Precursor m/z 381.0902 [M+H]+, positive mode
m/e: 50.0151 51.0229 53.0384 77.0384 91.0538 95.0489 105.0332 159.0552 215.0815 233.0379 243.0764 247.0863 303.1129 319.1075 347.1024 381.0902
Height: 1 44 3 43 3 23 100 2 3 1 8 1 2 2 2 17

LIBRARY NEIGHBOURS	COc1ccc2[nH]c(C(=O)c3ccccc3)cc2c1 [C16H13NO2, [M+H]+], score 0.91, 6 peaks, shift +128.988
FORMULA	C20H16N2O4S
FRAGMENTS	105.0332 C7H5O+, 95.0489 C6H7O+, 77.0384 C6H5+
RDBE	14
GROUPS	ketone; thioether; benzene ring
SMILES	O=C(CSc1nccn(-c2ccc3c(c2)OCCO3)c1=O)c1ccccc1
INSTRUMENT	Orbitrap ID-X, MSn scans merged into one pseudo-MS2
COLLISION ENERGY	merged NCE 20/30/40/60
